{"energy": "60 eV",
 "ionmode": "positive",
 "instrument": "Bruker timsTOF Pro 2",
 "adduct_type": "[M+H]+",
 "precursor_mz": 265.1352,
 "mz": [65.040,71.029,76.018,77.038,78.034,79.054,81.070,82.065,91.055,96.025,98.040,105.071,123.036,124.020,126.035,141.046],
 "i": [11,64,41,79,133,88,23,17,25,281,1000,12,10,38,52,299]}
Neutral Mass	264.1274
Precursor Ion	C14H18FN2O2+
Fragments	141.046 C6H6FN2O+, 98.040 C5H5FN+, 96.025 C5H3FN+
Formula	C14H17FN2O2
Rdbe	7
Groups	amide; alcohol; pyridine; aryl fluoride
Smiles	O=C(NC1C2CCC(C2)C1CO)c1cncc(F)c1
